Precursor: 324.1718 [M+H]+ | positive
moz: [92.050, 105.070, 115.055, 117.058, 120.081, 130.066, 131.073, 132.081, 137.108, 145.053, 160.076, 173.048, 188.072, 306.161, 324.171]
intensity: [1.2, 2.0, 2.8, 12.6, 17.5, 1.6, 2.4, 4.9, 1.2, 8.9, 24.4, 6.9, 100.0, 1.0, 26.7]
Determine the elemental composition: C19H21N3O2. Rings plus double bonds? 11. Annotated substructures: amide, lactam, benzene ring, pyridine. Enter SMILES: Cc1ccc(C(C)NC(=O)c2ccc3c(c2)C(C)(C)C(=O)N3)nc1. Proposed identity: 3,3-dimethyl-N-[1-(5-methylpyridin-2-yl)ethyl]-2-oxo-2,3-dihydro-1H-indole-5-carboxamide. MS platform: Bruker timsTOF Pro 2. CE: 20/40/60 eV combined. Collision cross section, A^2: 187.0.
